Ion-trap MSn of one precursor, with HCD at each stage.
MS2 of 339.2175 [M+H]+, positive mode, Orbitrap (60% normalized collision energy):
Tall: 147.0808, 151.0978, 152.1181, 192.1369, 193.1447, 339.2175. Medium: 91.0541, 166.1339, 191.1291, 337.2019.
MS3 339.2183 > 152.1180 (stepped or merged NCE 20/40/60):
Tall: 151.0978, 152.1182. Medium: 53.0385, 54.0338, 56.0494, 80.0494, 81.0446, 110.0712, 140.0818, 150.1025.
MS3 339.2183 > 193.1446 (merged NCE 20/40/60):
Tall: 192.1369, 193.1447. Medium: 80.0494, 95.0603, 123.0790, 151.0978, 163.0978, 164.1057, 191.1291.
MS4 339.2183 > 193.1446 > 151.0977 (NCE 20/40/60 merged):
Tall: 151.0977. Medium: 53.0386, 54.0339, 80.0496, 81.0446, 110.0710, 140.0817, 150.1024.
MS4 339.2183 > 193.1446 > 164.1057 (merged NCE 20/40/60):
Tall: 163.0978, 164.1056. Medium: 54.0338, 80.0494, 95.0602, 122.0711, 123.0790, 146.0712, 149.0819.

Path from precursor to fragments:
C20H27N4O+ -(C12H13NO)-> C8H14N3+
C20H27N4O+ -(C10H10O)-> C10H17N4+ -(C3H6)-> C7H11N4+
C20H27N4O+ -(C10H10O)-> C10H17N4+ -(C2H5)-> C8H12N4+
Formula: C20H26N4O
Smiles: Cc1nc(N2CCCC2)nc(C)c1NC(=O)CCCc1ccccc1
